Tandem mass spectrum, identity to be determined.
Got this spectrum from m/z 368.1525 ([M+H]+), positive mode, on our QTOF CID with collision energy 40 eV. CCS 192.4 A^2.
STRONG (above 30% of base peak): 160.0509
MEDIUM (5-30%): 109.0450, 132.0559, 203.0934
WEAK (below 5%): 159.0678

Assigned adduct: [M+H]+. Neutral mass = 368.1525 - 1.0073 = 367.1452 Da.
Formula: C19H18FN5O2, +2.1 ppm, RDBE 13 (one of 77 candidates at 10 ppm).
Assigned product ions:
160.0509 C8H6N3O+, loss of C11H13FN2O
132.0559 C7H6N3+, loss of C12H13FN2O2
109.0450 C7H6F+, loss of C12H13N5O2; fluorobenzyl
ID: c1(CN2CCC(NC(=O)c3cnc4c(c3)ncn4C)C2=O)ccc(F)cc1  FORMULA: C19H18FN5O2
